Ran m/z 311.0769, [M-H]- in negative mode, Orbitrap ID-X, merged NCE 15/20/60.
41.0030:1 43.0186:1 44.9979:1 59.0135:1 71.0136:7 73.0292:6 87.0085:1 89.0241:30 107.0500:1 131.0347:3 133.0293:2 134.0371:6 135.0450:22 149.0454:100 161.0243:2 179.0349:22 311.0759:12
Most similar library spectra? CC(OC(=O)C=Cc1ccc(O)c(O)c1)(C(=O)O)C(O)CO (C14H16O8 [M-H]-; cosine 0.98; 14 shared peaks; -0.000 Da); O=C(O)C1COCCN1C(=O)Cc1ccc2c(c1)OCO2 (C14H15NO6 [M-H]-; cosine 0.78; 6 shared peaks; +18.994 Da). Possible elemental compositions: C14H15F2N2O2P (+0.8 ppm), C14H16O8 (-1.1 ppm), C10H15ClF6N2 (+4.4 ppm), C11H17FO9 (-4.8 ppm); 30 CHNOPSFCl formulas within 5 ppm. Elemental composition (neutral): C14H16O8. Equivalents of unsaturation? 7. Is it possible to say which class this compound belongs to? Phenylpropanoids and polyketides > Cinnamic acids and derivatives > Hydroxycinnamic acids and derivatives. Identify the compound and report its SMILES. CC(O)(C(=O)O)C(O)COC(=O)C=Cc1ccc(O)c(O)c1. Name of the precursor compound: 4-[(E)-3-(3,4-dihydroxyphenyl)prop-2-enoyl]oxy-2,3-dihydroxy-2-methylbutanoic acid. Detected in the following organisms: Bidens pilosa.
